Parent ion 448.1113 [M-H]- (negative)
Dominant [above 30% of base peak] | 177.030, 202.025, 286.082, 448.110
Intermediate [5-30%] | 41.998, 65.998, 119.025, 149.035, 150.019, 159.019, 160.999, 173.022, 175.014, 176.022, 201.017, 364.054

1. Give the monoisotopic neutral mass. 449.1199
2. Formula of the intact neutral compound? C21H18F3N3O5
3. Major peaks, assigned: 286.082 C14H12N3O4-, 202.025 C9H4N3O3-, 177.030 C8H5N2O3-, 176.022 C8H4N2O3-, 41.998 CNO-
4. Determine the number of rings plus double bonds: 13
5. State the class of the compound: Pyridines and derivatives / Pyridinecarboxylic acids and derivatives
6. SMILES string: O=C(NCc1c(F)cc(F)cc1F)c1cn2c(c(O)c1=O)C(=O)N1C3CCC(C3)OC1C2
7. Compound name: Bictegravir
8. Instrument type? Orbitrap ID-X, MSn scans merged into one pseudo-MS2
9. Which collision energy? stepped or merged NCE 20/40/45/60
